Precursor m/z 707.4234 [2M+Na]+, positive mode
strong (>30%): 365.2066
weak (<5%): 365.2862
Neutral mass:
342.2168
Assigned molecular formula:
C18H26N6O
Fragmentation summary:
365.2066 C18H26N6NaO+
Instrument:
Bruker timsTOF Pro 2
CE:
60 eV
Collision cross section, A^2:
268.4
